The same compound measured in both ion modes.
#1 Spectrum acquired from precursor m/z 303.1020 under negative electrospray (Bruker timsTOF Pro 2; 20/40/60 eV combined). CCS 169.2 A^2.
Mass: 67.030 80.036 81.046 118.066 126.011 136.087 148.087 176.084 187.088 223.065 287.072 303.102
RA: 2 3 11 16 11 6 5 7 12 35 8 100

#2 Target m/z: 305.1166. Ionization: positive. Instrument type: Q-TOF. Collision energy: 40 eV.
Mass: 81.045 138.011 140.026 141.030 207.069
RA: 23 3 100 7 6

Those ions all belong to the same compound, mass 304.1093 from 303.1020 as [M-H]-, 304.1093 from 305.1166 as [M+H]+.
Question: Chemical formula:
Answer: C15H17ClN4O
Question: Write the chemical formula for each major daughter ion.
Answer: from the [M-H]- precursor, 223.065 C11H12ClN2O-, 187.088 C11H11N2O-, 126.011 C6H5ClN-, 118.066 C8H8N-, 81.046 C4H5N2-
Question: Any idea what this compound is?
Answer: 1-(2-chlorophenyl)-3-{[(1H-imidazol-4-yl)methyl](methyl)amino}pyrrolidin-2-one
Question: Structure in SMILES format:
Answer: CN(Cc1c[nH]cn1)C1CCN(c2ccccc2Cl)C1=O
